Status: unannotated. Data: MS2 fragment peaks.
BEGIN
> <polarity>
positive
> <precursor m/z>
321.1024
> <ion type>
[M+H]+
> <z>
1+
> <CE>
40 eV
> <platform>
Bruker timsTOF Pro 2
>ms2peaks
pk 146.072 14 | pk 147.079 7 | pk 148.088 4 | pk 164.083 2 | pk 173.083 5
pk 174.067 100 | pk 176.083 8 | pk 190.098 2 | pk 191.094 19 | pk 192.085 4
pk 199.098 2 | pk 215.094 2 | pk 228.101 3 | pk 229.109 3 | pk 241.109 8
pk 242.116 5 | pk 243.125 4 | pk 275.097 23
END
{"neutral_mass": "320.0943", "precursor_ion": "C14H17N4O3S+", "fragments": "275.097 C13H15N4OS+; 242.116 C13H14N4O+; 241.109 C13H13N4O+; 191.094 C9H11N4O+; 176.083 C9H10N3O+; 174.067 C9H8N3O+; 173.083 C9H9N4+; 146.072 C8H8N3+", "neutral_losses": "CH2O2 (formic acid (or H2O + CO)) to 275.097", "formula": "C14H16N4O3S", "rdbe": "9", "groups": "carboxylic acid; amide; thioether; pyridine; pyrazole", "smiles": "Cc1nn(C)c2ncc(C(=O)NC3(C(=O)O)CCSC3)cc12"}
